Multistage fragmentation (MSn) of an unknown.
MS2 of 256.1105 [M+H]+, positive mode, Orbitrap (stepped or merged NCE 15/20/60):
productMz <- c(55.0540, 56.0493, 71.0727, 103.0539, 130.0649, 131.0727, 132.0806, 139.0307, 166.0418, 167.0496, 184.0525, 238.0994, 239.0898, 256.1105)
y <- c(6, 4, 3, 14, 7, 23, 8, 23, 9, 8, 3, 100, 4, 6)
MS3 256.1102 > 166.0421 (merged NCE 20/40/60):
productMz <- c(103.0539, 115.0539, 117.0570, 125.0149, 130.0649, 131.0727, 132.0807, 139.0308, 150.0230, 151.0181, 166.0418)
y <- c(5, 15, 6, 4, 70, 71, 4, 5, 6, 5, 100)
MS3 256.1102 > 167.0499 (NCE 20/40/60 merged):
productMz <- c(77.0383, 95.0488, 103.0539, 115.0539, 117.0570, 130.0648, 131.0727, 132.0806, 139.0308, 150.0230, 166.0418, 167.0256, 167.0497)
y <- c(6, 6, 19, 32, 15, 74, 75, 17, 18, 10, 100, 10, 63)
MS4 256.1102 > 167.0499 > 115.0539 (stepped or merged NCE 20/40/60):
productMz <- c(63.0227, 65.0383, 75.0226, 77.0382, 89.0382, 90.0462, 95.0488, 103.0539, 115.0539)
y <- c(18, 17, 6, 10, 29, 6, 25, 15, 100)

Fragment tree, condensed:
C13H19ClNO2+ -(C4H10O2)-> C9H9ClN+
Formula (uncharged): C13H18ClNO2
Tentative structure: CC1NC(C)(C)COC1(O)c1cccc(Cl)c1
Substance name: Radafaxine
